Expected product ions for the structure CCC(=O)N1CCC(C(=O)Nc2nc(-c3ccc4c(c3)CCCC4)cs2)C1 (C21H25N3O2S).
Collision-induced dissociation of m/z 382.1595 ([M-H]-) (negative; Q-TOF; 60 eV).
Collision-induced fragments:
70.9840 4
84.0462 11
112.0771 17
138.0681 72
140.0723 18
187.0569 4
187.0603 3
194.0940 100
227.0657 23
228.0738 38
Ion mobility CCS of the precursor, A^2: 209.7
